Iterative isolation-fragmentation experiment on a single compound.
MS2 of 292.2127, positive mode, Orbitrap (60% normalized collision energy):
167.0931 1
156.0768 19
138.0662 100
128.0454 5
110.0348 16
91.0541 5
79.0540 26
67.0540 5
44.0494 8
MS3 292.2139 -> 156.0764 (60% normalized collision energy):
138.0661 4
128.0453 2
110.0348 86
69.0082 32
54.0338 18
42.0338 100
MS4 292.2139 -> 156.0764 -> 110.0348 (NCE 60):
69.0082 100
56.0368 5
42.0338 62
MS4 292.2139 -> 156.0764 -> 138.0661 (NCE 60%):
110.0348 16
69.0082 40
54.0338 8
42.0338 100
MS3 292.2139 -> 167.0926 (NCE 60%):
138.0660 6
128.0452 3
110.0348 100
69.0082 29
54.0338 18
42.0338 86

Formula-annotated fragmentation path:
C15H26N5O+ -(C8H15N)-> C7H11N4O+
ADDUCT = [M+H]+
FORMULA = C15H25N5O
SMILES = CCn1nc(C)c(C(=O)N2CCC3(CCCN3C)CC2)n1
